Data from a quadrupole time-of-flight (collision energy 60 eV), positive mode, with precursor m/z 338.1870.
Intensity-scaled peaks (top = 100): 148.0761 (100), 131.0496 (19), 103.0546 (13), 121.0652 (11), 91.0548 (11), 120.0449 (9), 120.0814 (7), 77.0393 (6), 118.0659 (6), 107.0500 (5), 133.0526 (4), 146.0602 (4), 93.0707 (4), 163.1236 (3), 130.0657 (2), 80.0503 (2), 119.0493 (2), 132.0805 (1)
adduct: [M+H]+
formula: C20H23N3O2
smiles: O=C(C1NCCOc2ccccc21)N1CCC(c2ccncc2)CC1
name: 5-[4-(pyridin-4-yl)piperidine-1-carbonyl]-2,3,4,5-tetrahydro-1,4-benzoxazepine
